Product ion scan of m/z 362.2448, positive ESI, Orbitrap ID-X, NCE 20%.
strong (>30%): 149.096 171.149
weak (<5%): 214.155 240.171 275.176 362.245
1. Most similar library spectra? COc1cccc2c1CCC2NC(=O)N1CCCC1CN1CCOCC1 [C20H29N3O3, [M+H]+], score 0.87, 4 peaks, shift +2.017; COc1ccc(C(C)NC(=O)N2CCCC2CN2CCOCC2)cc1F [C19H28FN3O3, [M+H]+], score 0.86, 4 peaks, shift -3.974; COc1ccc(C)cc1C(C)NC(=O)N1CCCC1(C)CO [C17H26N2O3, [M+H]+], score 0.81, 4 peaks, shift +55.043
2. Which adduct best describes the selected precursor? [M+H]+
3. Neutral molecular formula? C20H31N3O3
4. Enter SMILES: C(C)(NC(=O)N1CCN(C2CCOCC2)CC1)c1cc(C)ccc1OC
